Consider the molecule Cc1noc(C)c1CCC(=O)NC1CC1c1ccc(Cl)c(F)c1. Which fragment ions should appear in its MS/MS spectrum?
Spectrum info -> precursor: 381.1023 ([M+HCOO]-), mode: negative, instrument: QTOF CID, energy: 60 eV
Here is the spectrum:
{"peaks": [[182.0154,96],[180.0209,63],[167.0071,323],[164.0038,163],[148.0560,87],[139.0571,69],[128.9912,1000],[128.0506,909],[124.0756,82],[109.0304,230],[108.9860,173],[108.0442,323],[107.0488,90],[106.0664,278],[83.0486,168],[71.0492,104]]}
Collision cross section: 192.0
